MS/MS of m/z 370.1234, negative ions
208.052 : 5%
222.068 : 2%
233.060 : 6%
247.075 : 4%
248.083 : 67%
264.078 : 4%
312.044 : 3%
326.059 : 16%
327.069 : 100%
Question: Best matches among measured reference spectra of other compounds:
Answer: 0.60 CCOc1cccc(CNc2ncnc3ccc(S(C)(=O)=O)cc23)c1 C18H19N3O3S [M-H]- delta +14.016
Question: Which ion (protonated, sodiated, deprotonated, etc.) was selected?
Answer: [M-H]-
Question: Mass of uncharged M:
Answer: 371.1304
Question: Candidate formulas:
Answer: C19H21N3O3S (+0.8 ppm), C10H22ClN7O6 (-3.6 ppm), C12H18FN9O2S (+5.0 ppm); 93 CHNOPSFCl formulas within 10 ppm
Question: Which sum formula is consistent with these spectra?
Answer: C19H21N3O3S
Question: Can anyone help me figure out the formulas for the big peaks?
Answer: 327.069 C16H13N3O3S-, 326.059 C16H12N3O3S-, 312.044 C15H10N3O3S-, 248.083 C15H10N3O-
Question: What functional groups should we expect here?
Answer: sulfone, aniline nitrogen, benzene ring, pyrimidine
Question: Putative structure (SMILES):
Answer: Cc1cc(Nc2ncnc3ccc(S(C)(=O)=O)cc23)ccc1OC(C)C
Question: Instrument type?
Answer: Bruker timsTOF Pro 2
Question: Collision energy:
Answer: 40 eV
Question: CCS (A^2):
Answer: 198.3
